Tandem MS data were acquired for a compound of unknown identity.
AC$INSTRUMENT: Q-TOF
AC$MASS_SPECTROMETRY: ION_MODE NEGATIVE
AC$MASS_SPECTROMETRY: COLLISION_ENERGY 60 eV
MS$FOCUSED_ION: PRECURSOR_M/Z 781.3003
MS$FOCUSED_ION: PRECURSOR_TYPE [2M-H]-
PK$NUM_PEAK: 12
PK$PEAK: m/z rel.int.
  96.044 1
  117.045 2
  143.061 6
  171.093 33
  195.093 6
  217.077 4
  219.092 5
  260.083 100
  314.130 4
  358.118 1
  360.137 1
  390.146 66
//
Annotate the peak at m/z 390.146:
C22H20N3O4-
Deduce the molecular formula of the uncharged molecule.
C22H21N3O4
Rings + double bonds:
14
SMILES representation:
O=C(O)C1CCN(C(=O)c2cn(-c3ccccc3)nc2-c2ccccc2OC)C1
Which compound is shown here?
1-[3-(2-methoxyphenyl)-1-phenyl-1H-pyrazole-4-carbonyl]pyrrolidine-3-carboxylic acid
